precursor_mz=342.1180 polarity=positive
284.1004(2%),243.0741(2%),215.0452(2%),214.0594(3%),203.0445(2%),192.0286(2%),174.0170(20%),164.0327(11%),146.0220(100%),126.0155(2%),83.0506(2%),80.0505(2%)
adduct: [M+H]+
neutral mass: 341.1100
formula: C14H14F3N5O2
fragments: 174.0170 C7H3F3NO+; 146.0220 C6H3F3N+
smiles: O=C(c1ccc(C(F)(F)F)cn1)N1CCC(O)(Cn2ccnn2)C1
name: 3-[(1H-1,2,3-triazol-1-yl)methyl]-1-[5-(trifluoromethyl)pyridine-2-carbonyl]pyrrolidin-3-ol
instrument: Bruker timsTOF Pro 2
collision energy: 40 eV
ccs: 168.1
